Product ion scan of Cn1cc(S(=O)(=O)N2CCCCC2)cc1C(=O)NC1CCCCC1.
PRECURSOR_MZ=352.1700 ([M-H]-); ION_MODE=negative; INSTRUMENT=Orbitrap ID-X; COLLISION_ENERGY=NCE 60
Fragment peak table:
strong (>30%): 141.9954 [C5H4NO2S-] 67.0293 63.9616 [O2S-] 148.0424 [C5H10NO2S-] 144.0115 [C5H6NO2S-] 143.0036 [C5H5NO2S-] 64.9694 [HO2S-]
